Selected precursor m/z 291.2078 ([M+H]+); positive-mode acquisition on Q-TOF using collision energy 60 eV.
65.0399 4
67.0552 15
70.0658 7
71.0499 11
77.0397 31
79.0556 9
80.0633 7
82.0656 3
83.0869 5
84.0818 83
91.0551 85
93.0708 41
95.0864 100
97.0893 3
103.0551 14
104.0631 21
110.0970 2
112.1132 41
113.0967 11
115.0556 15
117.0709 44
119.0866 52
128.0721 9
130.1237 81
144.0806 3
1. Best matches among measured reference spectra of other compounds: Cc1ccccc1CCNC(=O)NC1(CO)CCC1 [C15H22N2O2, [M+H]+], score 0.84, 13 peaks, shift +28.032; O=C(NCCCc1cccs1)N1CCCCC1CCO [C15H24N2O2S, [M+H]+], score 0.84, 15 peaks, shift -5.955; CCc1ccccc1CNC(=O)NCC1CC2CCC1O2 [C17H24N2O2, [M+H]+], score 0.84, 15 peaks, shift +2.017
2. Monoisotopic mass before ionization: 290.1994
3. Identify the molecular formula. C17H26N2O2
4. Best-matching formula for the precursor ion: C17H27N2O2+
5. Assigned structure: Cc1ccc(CCNC(=O)N2CCCCC2CCO)cc1
